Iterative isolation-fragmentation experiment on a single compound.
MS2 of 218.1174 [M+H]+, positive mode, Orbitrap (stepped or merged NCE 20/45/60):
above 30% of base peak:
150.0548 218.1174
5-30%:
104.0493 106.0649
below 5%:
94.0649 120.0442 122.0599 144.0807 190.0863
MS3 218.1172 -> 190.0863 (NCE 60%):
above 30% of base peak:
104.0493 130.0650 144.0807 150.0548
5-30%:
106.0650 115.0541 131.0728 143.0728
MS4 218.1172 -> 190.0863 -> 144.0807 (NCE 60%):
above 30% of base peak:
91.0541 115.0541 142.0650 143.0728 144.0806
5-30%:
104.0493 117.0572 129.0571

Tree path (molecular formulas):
C13H16NO2+ -(C2H4)-> C11H12NO2+ -(CH2O2)-> C10H10N+
formula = C13H15NO2
smiles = O=C(O)C1(c2cccnc2)CC2(CCC2)C1
